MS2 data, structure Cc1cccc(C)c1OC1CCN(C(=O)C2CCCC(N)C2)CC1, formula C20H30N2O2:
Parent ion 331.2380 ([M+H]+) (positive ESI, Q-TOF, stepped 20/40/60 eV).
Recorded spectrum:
mz_values = { 331.2388, 314.2108, 206.1546, 126.0916, 108.0811, 105.0700, 98.0967, 84.0809, 83.0859, 81.0701, 79.0545 };
intensity_values = { 100, 3, 83, 29, 3, 4, 6, 64, 8, 18, 6 };
annotation = ["C20H31N2O2+", "C20H28NO2+", "C13H20NO+", "C7H12NO+", "C7H10N+", "C8H9+", "C6H12N+", "C5H10N+", "C6H11+", "C6H9+", "C6H7+"]
Collision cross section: 189.6
